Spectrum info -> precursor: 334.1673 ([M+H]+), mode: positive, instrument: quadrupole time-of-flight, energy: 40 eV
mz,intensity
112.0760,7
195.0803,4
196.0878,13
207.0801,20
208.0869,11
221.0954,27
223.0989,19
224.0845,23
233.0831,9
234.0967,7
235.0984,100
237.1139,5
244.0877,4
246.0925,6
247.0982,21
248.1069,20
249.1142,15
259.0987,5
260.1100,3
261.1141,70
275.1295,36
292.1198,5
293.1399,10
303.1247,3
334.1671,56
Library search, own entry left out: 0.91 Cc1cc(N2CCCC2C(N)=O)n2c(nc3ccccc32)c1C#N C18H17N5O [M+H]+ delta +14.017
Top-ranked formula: C19H19N5O
What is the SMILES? CNC(=O)C1CCCN1c1cc(C)c(C#N)c2nc3ccccc3n12
